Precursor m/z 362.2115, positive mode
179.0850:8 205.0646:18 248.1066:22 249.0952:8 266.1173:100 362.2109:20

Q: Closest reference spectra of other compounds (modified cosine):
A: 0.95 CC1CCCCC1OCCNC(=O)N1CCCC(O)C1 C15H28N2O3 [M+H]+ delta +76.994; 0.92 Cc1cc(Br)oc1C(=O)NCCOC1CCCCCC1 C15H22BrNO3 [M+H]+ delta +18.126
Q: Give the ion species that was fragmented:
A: [M+H]+
Q: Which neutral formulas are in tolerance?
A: C16H31N3O4S (+1.9 ppm), C14H28FN7OS (-4.9 ppm), C16H31F4NOS (-5.6 ppm), C16H32ClN5S (-6.8 ppm), C20H23N7 (+7.6 ppm); 36 CHNOPSFCl formulas within 10 ppm
Q: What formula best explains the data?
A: C16H31N3O4S
Q: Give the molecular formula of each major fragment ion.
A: 266.1173 C9H20N3O4S+, 248.1066 C9H18N3O3S+, 179.0850 C6H15N2O2S+
Q: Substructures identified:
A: sulfonamide; urea; piperidine
Q: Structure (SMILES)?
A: NS(=O)(=O)CC1CCN(C(=O)NCCOC2CCCCCC2)CC1
Q: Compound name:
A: N-[2-(cycloheptyloxy)ethyl]-4-(sulfamoylmethyl)piperidine-1-carboxamide
Q: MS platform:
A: Bruker timsTOF Pro 2
Q: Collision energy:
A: 20 eV
Q: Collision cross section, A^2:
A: 189.8
